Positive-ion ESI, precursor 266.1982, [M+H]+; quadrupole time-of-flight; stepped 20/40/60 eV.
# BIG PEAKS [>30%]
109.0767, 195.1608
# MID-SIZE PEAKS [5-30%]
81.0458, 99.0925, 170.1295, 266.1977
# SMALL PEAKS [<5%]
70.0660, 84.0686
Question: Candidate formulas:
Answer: C13H23N5O (+2.5 ppm), C11H28N3O2P (-3.7 ppm), C12H27NO5 (+7.5 ppm); 5 CHNOPSFCl formulas within 10 ppm
Question: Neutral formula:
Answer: C13H23N5O
Question: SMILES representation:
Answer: CCNC(=O)N1CCN(Cc2nccn2CC)CC1
